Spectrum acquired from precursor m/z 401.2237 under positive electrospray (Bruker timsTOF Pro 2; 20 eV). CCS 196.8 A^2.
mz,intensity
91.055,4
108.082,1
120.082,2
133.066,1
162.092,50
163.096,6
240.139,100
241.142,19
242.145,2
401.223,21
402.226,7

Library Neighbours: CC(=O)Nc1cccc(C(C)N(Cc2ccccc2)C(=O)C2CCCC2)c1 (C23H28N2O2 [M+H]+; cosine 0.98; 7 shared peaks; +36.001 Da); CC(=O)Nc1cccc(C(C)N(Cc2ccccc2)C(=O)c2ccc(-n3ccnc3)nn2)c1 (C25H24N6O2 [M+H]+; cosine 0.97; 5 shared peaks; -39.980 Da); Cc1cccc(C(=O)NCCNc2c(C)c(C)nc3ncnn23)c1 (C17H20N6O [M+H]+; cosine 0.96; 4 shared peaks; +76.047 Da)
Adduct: [M+H]+
Neutral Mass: 400.2151
Formula: C26H28N2O2
Fragments: 240.139 C16H18NO+; 162.092 C10H12NO+; 91.055 C7H7+
Diagnostic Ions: 91.055 = benzyl/tropylium
Groups: amide, benzene ring
Smiles: CC(=O)Nc1cccc(C(C)N(Cc2ccccc2)C(=O)CCc2ccccc2)c1
Name: N-benzyl-N-[1-(3-acetamidophenyl)ethyl]-3-phenylpropanamide
